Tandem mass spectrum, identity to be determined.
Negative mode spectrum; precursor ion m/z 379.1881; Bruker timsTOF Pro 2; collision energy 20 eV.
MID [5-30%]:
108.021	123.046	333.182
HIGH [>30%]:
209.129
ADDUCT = [M+HCOO]-
NEUTRAL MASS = 334.1893
FORMULA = C18H26N2O4
SMILES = CCNC(=O)C1(NC(=O)CCOc2ccc(OC)cc2)CCCC1
NAME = N-ethyl-1-[3-(4-methoxyphenoxy)propanamido]cyclopentane-1-carboxamide
